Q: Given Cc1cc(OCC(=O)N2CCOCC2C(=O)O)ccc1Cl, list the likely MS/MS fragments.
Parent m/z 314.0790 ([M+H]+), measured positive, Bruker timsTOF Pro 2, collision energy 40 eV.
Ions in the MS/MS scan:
70.030 22
85.053 39
86.061 211
89.039 61
91.055 271
98.061 109
99.000 33
116.071 250
119.050 54
125.016 999
127.031 312
127.063 189
143.026 25
144.066 85
153.022 83
155.026 646
CCS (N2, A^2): 173.5
